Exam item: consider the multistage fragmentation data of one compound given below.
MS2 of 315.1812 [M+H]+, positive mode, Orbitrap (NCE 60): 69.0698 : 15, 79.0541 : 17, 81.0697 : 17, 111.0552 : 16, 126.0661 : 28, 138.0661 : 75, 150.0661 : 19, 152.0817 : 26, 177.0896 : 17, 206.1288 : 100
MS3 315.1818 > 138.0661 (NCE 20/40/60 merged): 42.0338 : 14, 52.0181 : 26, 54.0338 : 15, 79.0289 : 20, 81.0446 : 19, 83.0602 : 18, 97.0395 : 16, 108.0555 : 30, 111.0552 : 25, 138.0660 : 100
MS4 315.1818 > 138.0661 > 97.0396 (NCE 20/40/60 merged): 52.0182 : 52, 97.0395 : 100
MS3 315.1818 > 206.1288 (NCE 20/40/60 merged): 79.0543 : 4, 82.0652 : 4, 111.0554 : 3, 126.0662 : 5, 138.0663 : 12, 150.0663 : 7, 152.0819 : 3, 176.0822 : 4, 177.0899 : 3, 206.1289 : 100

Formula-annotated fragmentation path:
C17H23N4O2+ -(C11H15NO)-> C6H8N3O+ -(C2H3N)-> C4H5N2O+
C17H23N4O2+ -(C6H7NO)-> C11H16N3O+
{"formula": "C17H22N4O2", "smiles": "COc1nccnc1N1CCC(COc2ncccc2C)CC1", "name": "2-methoxy-3-(4-{[(3-methylpyridin-2-yl)oxy]methyl}piperidin-1-yl)pyrazine"}
